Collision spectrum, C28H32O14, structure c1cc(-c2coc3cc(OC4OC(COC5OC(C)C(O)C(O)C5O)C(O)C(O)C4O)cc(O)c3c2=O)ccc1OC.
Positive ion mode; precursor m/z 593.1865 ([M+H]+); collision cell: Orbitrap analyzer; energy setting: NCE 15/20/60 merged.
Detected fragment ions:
strong (>30%): 285.076 [C16H13O5+]
medium (5-30%): 85.028 [C4H5O2+] 447.129 [C22H23O10+]
weak (<5%): 71.049 [C4H7O+] 129.054 [C6H9O3+] 229.086 270.052 [C15H10O5+]
